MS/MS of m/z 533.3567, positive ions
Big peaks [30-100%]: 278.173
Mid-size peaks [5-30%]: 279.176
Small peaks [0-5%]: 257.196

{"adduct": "[2M+Na]+", "neutral_mass": "255.1834", "formula": "C14H25NO3", "instrument": "Bruker timsTOF Pro 2", "collision_energy": "40 eV", "ccs": "241.9"}
